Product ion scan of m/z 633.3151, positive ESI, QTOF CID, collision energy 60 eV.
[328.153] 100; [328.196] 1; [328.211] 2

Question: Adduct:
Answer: [2M+Na]+
Question: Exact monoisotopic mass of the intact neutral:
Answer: 305.1627
Question: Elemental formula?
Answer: C17H23NO4
Question: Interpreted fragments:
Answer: 328.153 C17H23NNaO4+
